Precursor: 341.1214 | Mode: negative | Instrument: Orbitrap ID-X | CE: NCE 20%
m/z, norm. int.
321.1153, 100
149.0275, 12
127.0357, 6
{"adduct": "[M-H]-", "candidate_formulas": "C20H22O3S (-0.8 ppm), C18H16F2N4O (-1.6 ppm), C12H24ClFN4O2S (-1.7 ppm), C13H25ClFN2O3P (+3.3 ppm), C12H21ClF2N4O3 (+4.8 ppm); 33 CHNOPSFCl formulas within 5 ppm", "formula": "C18H16F2N4O", "fragments": "321.1153 C18H14FN4O-", "smiles": "Cn1cc(-c2cc(CNC(=O)Cc3ccc(F)cc3F)ccn2)cn1"}
